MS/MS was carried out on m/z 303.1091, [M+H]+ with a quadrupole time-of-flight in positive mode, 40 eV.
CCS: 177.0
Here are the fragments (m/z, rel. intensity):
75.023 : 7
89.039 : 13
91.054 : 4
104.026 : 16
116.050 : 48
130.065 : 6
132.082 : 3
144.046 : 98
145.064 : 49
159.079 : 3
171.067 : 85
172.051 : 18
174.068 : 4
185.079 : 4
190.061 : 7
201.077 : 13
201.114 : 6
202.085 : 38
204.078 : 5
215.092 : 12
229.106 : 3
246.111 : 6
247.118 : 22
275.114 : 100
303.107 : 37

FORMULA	C14H14N4O4
SMILES	O=C(O)C1CN(C(=O)c2ccc(-n3ccnn3)cc2)CCO1
